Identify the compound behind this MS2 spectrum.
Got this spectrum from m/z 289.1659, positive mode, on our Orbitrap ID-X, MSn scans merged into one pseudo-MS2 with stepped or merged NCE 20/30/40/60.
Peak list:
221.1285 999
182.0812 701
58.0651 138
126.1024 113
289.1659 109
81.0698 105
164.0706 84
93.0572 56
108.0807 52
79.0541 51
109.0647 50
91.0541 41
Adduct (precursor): [M+H]+
Fragmentation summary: 221.1285 C12H17N2O2+, 126.1024 C6H12N3+, 58.0651 C3H8N+
Identify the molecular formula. C15H20N4O2
Functional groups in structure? amide; pyridine; pyrazole
Best-matching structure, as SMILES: CCc1[nH]c(=O)c(C(=O)N(C)CCn2cccn2)cc1C
